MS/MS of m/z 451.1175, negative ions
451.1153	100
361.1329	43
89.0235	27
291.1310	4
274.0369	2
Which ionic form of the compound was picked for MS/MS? [M-H]-
Neutral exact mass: 452.1251
MolecularFormula: C23H21ClN4O4
Assign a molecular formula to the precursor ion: C23H20ClN4O4-
MS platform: Orbitrap ID-X
CE: NCE 20%
